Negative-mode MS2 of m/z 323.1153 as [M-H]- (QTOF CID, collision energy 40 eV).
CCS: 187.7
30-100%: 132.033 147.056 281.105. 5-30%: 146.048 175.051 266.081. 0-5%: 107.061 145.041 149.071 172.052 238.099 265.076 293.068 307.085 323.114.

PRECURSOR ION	C17H15N4O3-
FRAGMENTS	281.105 C15H13N4O2-, 147.056 C8H7N2O-, 132.033 C7H4N2O-
NEUTRAL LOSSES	C2H2O (ketene) to 281.105
FORMULA	C17H16N4O3
SMILES	CC(=O)Nc1cccc(NC(=O)c2ccc3c(c2)[nH]c(=O)n3C)c1
NAME	N-(3-acetamidophenyl)-1-methyl-2-oxo-2,3-dihydro-1H-1,3-benzodiazole-5-carboxamide
